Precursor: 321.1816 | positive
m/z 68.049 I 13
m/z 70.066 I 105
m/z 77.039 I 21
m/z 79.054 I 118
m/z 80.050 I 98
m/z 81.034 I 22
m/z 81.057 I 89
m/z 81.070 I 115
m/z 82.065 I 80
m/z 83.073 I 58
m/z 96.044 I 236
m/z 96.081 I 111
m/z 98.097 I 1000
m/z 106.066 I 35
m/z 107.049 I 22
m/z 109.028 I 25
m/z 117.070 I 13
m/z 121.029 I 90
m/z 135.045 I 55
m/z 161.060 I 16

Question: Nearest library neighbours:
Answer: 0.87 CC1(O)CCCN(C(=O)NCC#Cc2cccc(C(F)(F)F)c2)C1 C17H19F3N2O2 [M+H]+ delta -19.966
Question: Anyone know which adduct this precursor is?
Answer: [M+H]+
Question: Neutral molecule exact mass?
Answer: 320.1736
Question: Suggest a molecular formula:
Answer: C17H24N2O4
Question: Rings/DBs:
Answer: 7
Question: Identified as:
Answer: N-[2-(2,3-dihydro-1,4-benzodioxin-2-yl)ethyl]-3-hydroxy-3-methylpiperidine-1-carboxamide
Question: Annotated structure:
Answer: CC1(O)CCCN(C(=O)NCCC2COc3ccccc3O2)C1
Question: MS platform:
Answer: Bruker timsTOF Pro 2
Question: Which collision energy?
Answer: 60 eV
Question: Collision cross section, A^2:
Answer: 173.2
